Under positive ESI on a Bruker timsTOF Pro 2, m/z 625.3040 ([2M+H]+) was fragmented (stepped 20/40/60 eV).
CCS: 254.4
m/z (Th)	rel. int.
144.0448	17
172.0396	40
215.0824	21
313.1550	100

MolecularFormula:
C18H20N2O3
Identify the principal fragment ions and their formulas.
313.1550 C18H21N2O3+, 215.0824 C12H11N2O2+, 172.0396 C10H6NO2+, 144.0448 C9H6NO+
Identify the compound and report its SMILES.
O=C(c1cc2ccccc2c(=O)[nH]1)N1CCOC2CCCCC21
Annotated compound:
3-(octahydro-2H-1,4-benzoxazine-4-carbonyl)-1,2-dihydroisoquinolin-1-one
